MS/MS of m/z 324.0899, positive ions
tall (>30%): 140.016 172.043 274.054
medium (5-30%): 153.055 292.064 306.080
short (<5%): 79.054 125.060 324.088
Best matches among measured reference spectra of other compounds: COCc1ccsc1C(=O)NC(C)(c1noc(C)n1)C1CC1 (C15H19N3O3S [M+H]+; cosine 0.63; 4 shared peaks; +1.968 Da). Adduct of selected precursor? [M+H]+. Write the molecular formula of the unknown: C15H17NO5S. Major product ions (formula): 274.054 C14H12NO3S+; 172.043 C7H10NO2S+; 140.016 C6H6NOS+. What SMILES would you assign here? C1C=CCC(C(=O)Nc2sc(C)cc2C(=O)OC)C1C(=O)O. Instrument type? Orbitrap ID-X. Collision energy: 15% (normalized).
